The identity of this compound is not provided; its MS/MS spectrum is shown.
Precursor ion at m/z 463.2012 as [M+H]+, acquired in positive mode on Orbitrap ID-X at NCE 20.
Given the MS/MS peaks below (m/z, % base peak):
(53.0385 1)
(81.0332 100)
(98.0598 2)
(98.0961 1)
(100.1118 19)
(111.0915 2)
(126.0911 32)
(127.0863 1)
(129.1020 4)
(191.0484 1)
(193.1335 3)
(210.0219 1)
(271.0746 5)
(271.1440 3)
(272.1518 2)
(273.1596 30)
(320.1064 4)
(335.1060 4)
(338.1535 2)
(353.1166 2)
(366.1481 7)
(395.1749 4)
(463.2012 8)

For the [M+H]+ case the neutral comes to 463.2012 - 1.0073 = 462.1939 Da.
formula_candidates=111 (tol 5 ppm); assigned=C22H30N4O5S; error=+0.5 ppm; rdbe=10
With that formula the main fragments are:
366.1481 C17H24N3O4S+, loss of C5H7NO
271.0746 C11H15N2O4S+, loss of C11H16N2O
126.0911 C7H12NO+, loss of C15H19N3O4S
100.1118 C6H14N+, loss of C16H17N3O5S
81.0332 C5H5O+, loss of C17H26N4O4S
Verdict: 1-{[5-(AZEPANE-1-CARBONYL)-1H-PYRROL-3-YL]SULFONYL}-N-[(FURAN-2-YL)METHYL]PIPERIDINE-3-CARBOXAMIDE, formula C22H30N4O5S, SMILES N1(C(=O)c2cc(S(=O)(=O)N3CCCC(C(=O)NCc4ccco4)C3)c[nH]2)CCCCCC1.
